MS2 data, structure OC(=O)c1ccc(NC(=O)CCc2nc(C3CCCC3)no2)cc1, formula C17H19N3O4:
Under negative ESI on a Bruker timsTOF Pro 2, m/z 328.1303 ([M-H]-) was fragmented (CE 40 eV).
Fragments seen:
<Mz>215.046 190.049 173.073 173.048 161.024 148.040 147.045 146.062 136.040 118.067 118.030 109.077 104.050 103.055 102.035 92.051</Mz>
<intensity>0.21 0.10 0.05 0.16 0.06 0.05 0.20 0.61 0.49 0.04 0.11 0.17 0.09 0.21 0.11 1.00</intensity>
<label>"" "C10H8NO3-" "C10H9N2O-" "C10H7NO2-" "C9H5O3-" "C8H6NO2-" "C9H7O2-" "C9H8NO-" "C7H6NO2-" "C8H8N-" "C7H4NO-" "C6H9N2-" "C7H6N-" "" "C7H4N-" "C6H6N-"</label>
CCS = 189.0
